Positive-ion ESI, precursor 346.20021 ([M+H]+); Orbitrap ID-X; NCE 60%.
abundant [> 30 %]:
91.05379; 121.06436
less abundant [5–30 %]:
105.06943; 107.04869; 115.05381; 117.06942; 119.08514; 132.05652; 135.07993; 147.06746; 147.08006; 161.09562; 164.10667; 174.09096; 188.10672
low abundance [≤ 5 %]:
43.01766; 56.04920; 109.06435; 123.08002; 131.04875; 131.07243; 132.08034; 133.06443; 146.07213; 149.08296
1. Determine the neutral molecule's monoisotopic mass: 345.1940
2. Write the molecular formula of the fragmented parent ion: C20H28NO4+
3. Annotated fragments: 147.08006 C10H11O+; 121.06436 C8H9O+; 91.05379 C7H7+
4. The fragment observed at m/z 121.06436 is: C8H9O+
5. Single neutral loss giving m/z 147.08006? C10H17NO3
6. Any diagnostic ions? 91.05379 = benzyl/tropylium
7. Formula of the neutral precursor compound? C20H27NO4
8. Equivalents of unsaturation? 8
9. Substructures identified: alcohol; methoxy; secondary amine; benzene ring
10. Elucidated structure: COc1ccc(C(O)C(C)NC(C)C(O)c2ccc(OC)cc2)cc1
